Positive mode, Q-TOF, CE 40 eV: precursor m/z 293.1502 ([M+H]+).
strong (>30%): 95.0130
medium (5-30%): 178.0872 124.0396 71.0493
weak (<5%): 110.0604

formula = C15H20N2O4
smiles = O=C(NC1CCN(C(=O)c2ccco2)CC1)C1CCCO1
